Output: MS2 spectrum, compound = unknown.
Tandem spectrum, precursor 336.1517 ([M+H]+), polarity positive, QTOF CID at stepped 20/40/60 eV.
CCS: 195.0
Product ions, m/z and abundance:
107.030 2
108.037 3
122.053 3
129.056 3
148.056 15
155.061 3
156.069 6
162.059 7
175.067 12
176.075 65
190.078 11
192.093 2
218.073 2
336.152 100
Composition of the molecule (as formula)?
C20H18FN3O
Proposed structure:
O=C(NCc1ccc(-n2ccnc2)c(F)c1)C1CC1c1ccccc1
